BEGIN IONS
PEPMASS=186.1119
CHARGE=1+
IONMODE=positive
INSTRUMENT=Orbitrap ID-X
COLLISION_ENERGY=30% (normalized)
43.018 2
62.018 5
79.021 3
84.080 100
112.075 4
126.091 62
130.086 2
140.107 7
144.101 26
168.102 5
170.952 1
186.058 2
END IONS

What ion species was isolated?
[M+H]+
Q: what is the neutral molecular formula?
C9H15NO3
Compound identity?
1-Acetyl-2-piperidineacetic Acid
SMILES:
C1CCCC(CC(=O)O)N1C(C)=O
